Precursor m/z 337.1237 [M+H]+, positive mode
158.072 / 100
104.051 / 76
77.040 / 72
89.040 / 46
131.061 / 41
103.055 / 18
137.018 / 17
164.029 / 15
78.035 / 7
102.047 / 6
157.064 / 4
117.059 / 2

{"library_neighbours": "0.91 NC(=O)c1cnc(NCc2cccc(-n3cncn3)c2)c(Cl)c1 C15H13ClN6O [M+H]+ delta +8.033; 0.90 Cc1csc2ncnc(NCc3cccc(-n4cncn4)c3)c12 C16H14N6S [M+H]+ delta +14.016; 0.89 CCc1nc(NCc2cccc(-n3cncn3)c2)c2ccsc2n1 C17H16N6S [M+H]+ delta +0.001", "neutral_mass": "336.1157", "candidate_formulas": "C19H19F3S (+1.4 ppm), C17H16N6S (+2.1 ppm), C21H20O2S (-5.9 ppm), C19H14F2N4 (-6.6 ppm), C12H24F3O3PS (+8.4 ppm); 75 CHNOPSFCl formulas within 10 ppm", "formula": "C17H16N6S", "fragments": "158.072 C9H8N3+, 104.051 C7H6N+, 77.040 C6H5+", "diagnostic_ions": "77.040 = phenyl", "smiles": "CCc1cc2c(NCc3cccc(-n4cncn4)c3)ncnc2s1", "instrument": "Bruker timsTOF Pro 2", "collision_energy": "60 eV", "ccs": "185.6"}
